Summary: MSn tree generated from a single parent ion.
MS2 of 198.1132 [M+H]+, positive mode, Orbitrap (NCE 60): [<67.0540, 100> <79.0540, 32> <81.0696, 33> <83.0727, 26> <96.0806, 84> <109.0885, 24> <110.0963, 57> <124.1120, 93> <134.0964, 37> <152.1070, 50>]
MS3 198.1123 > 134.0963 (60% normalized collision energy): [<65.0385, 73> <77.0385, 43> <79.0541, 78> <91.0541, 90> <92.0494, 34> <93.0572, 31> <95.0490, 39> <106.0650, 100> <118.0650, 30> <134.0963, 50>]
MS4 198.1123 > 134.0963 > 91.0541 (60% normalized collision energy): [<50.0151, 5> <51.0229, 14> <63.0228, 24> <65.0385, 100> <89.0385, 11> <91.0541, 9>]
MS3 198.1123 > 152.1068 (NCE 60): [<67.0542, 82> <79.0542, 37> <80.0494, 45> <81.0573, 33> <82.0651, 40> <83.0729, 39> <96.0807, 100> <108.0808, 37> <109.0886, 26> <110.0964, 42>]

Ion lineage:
C10H16NO3+ -(CH4O3)-> C9H12N+ -(C2H5N)-> C7H7+
C10H16NO3+ -(CH2O2)-> C9H14NO+
Formula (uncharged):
C10H15NO3
Structure, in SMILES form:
O=C1CCCCC2(C(=O)O)CCCN12
